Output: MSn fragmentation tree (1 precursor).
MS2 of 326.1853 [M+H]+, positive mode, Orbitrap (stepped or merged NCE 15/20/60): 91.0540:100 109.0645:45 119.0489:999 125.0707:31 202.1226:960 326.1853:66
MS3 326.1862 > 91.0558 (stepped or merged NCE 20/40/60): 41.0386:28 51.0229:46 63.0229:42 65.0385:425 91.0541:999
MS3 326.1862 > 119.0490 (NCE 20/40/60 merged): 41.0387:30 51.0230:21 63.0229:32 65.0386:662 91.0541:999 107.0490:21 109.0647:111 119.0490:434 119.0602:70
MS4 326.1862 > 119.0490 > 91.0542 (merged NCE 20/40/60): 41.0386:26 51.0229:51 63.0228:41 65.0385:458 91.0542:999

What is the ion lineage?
C19H24N3O2+ -(C11H17N3O)-> C8H7O+ -(CO)-> C7H7+
Predicted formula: C19H23N3O2. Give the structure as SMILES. Cc1cc(C)nc(OC2CCCN(C(=O)c3ccccc3C)C2)n1.
